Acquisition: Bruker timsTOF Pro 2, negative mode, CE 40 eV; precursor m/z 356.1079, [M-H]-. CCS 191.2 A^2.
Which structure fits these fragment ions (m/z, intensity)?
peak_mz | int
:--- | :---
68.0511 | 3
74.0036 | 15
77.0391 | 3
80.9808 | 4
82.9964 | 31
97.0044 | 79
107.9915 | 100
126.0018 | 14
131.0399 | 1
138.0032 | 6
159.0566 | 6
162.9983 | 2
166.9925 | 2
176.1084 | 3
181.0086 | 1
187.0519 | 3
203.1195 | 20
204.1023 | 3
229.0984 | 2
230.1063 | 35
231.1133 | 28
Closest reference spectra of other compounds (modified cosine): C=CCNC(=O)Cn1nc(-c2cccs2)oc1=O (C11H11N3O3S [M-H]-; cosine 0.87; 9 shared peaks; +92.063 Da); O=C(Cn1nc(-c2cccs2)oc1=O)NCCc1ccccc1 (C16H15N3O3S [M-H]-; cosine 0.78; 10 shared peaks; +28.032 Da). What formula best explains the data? C18H19N3O3S. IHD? 11. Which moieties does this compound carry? amide, benzene ring, thiophene. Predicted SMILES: CCCC(NC(=O)Cn1nc(-c2cccs2)oc1=O)c1ccccc1.
